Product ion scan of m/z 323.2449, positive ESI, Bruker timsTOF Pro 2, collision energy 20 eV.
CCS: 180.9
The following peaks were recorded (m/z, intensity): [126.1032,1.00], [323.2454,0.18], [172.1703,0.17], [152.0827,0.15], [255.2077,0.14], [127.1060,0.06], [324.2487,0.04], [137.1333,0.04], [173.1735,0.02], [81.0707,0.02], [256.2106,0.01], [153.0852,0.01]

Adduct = [M+H]+
Fragments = 172.1703 C10H22NO+; 152.0827 C7H10N3O+; 126.1032 C6H12N3+
Formula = C17H30N4O2
Rdbe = 5
Groups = alcohol; urea; pyrazole
Smiles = CC(Cn1cccn1)NC(=O)NC(C(C)C)C1(CO)CCCC1
